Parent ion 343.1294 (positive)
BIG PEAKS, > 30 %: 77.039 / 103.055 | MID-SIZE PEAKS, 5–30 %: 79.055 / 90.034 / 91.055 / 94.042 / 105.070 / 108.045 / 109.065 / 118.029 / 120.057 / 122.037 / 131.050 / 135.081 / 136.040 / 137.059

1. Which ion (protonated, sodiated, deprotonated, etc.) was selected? [M+H]+
2. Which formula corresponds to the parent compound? C18H18N2O5
3. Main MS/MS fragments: 103.055 C8H7+, 91.055 C7H7+, 77.039 C6H5+
4. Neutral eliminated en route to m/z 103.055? C10H12N2O5
5. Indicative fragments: 91.055 = benzyl/tropylium; 77.039 = phenyl
6. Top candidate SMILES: COc1cccc2c1OCC(NC(=O)c1ccc(C(=O)O)c(C)n1)C2
7. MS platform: Bruker timsTOF Pro 2
8. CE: 60 eV
9. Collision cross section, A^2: 187.4
